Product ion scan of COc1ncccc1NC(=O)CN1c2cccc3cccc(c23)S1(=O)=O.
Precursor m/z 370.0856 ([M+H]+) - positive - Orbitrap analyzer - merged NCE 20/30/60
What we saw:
- BIG PEAKS, over 30%: 218.0271 [C11H8NO2S+]
- MID-SIZE PEAKS, 5 to 30%: 154.0651 [C11H8N+] / 145.0648 / 155.0603 / 173.0295 [C10H7NS+] / 370.0853 [C18H16N3O4S+]
- SMALL PEAKS, up to 5%: 137.0345 [C6H5N2O2+] / 127.0544 [C10H7+] / 172.0216 [C10H6NS+] / 135.0552 [C7H7N2O+] / 165.0659 [C8H9N2O2+] / 151.0502 [C7H7N2O2+]
